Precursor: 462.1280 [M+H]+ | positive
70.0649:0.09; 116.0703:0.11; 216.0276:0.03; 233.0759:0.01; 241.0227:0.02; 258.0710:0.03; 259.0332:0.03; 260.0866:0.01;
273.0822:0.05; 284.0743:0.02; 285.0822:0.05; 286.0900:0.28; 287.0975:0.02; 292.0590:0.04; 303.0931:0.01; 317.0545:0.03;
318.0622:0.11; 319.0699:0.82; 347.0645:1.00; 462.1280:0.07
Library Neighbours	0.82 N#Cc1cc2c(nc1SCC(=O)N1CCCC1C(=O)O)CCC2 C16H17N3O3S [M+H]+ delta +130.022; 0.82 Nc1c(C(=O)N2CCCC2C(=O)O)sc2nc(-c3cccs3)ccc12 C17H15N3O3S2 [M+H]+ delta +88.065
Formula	C25H20FN3O3S
Precursor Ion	C25H21FN3O3S+
Smiles	N#Cc1c(-c2ccc(F)cc2)cc(-c2ccccc2)nc1SCC(=O)N1CCCC1C(=O)O
Instrument	Orbitrap ID-X
Collision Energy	merged NCE 20/30/60
